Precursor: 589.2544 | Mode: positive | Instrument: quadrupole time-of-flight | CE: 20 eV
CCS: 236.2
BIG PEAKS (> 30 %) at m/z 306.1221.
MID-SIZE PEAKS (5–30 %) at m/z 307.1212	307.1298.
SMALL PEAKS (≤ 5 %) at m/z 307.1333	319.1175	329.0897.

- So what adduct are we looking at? [2M+Na]+
- Deduce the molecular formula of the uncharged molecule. C16H17N3O2
- Precursor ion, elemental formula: C32H34N6NaO4+
